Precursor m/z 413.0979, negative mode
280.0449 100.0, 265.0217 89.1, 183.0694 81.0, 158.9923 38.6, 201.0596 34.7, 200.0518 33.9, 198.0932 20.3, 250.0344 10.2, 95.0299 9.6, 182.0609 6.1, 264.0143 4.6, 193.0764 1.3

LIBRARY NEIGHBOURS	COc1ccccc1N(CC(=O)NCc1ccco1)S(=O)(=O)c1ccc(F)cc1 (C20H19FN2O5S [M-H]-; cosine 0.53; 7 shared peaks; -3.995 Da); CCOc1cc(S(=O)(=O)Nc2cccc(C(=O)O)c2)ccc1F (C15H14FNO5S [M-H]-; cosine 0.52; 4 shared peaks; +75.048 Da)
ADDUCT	[M-H]-
FORMULA	C21H19FN2O4S
NAME	2-[N-(2-methoxyphenyl)-4-fluorobenzenesulfonamido]-N-phenylacetamide
SMILES	COc1ccccc1N(CC(=O)Nc1ccccc1)S(=O)(=O)c1ccc(F)cc1
INSTRUMENT	Bruker timsTOF Pro 2
COLLISION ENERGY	40 eV
CCS	198.4
